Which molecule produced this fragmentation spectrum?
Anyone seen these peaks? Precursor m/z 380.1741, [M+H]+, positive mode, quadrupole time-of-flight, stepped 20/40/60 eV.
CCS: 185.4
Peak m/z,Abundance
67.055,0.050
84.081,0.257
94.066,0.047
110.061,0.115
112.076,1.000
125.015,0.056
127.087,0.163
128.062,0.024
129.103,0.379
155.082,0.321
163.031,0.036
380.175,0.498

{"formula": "C19H26ClN3O3", "name": "N1-{[4-(3-chlorophenyl)oxan-4-yl]methyl}piperidine-1,4-dicarboxamide", "smiles": "NC(=O)C1CCN(C(=O)NCC2(c3cccc(Cl)c3)CCOCC2)CC1"}
